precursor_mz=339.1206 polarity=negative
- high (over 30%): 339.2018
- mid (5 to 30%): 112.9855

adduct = [M+Cl]-
candidate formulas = C13H19F3N4O (+0.3 ppm), C15H25FO3S (+1.2 ppm), C15H23ClF2N2 (-1.9 ppm); 12 CHNOPSFCl formulas within 5 ppm
formula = C13H19F3N4O
smiles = c1nn(C)cc1CC(=O)NC1CCN(CC(F)(F)F)CC1
instrument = Orbitrap ID-X
collision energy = NCE 15%
